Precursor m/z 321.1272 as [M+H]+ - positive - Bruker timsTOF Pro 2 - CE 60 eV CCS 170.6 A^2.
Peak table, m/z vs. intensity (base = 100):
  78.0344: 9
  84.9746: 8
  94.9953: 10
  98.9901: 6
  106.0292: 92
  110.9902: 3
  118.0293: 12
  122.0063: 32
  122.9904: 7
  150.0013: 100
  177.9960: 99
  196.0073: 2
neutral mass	320.1195
fragments	177.9960 C8H4NO2S+, 150.0013 C7H4NOS+, 122.0063 C6H4NS+, 106.0292 C6H4NO+, 78.0344 C5H4N+
formula	C16H20N2O3S
rdbe	8
groups	amide, piperidine, furan, thiazole
smiles	CCCOC1CCCN(C(=O)c2csc(-c3ccoc3)n2)C1
